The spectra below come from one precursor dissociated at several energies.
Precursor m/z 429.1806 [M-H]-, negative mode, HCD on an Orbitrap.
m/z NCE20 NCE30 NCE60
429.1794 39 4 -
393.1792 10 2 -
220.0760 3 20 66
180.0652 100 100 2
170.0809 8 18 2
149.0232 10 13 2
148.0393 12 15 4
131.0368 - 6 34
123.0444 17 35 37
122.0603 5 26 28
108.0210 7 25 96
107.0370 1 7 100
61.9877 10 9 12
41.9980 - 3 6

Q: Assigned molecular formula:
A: C26H26N2O4
Q: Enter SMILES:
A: COc1ccc(C(CNC(=O)COc2ccccc2OC)c2c[nH]c3ccccc23)cc1
